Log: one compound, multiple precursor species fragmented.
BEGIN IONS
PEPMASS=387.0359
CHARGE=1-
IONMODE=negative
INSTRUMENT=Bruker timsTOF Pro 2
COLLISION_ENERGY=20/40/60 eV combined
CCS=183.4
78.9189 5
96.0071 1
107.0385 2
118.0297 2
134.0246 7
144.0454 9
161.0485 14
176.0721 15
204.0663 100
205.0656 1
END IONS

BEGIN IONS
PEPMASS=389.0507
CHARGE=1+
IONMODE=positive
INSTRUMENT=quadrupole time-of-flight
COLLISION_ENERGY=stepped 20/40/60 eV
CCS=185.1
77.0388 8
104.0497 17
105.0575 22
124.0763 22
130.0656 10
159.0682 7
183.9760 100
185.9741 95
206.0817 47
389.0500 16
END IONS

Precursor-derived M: 388.0432 from 387.0359 as [M-H]-; 388.0434 from 389.0507 as [M+H]+.
{"formula": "C18H17BrN2O3", "fragments": "from the [M-H]- precursor, 204.0663 C11H10NO3-; 176.0721 C10H10NO2-; 161.0485 C9H7NO2-; 144.0454 C9H6NO-; 134.0246 C7H4NO2-", "smiles": "COc1ccccc1NC(=O)C1CC(=O)N(c2ccccc2Br)C1"}
